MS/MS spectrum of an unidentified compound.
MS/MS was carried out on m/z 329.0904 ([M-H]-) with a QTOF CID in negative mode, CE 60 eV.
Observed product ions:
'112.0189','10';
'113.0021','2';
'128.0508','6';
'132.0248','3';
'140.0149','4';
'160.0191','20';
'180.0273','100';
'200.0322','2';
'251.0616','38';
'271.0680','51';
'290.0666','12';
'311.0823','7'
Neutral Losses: H2O (water) to 311.0823
Formula: C18H13F3N2O
Smiles: c1ccc2cc(C(=O)Nc3cc(C(F)(F)F)ccc3C)ccc2n1
